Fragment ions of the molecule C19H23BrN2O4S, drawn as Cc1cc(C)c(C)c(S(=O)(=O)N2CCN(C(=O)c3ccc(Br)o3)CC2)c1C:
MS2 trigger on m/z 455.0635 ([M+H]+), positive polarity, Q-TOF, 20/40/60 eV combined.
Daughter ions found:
455.063 16
391.102 3
309.127 3
256.993 5
172.924 3
133.102 100
131.086 3
118.078 3
117.070 4
115.054 3
105.070 16
91.054 6
84.068 2
68.049 3
